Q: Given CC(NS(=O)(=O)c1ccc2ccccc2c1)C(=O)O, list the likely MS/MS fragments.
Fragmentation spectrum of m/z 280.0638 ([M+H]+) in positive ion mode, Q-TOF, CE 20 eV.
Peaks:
strong (>30%): 127.055 [C10H7+] 191.016 [C10H7O2S+]
medium (5-30%): 234.057 [C12H12NO2S+] 155.059
weak (<5%): 155.063 145.065
CCS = 226.4
